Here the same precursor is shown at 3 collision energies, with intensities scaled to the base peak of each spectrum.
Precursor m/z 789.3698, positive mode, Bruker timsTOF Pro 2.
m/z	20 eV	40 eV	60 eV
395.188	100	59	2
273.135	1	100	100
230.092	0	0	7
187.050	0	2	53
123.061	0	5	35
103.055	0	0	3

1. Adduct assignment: [2M+H]+
2. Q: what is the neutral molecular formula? C22H23FN4O2
3. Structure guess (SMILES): c1(C)nnc(-c2cccc(C(=O)N3CCN(C(C)c4cccc(F)c4)CC3)c2)o1
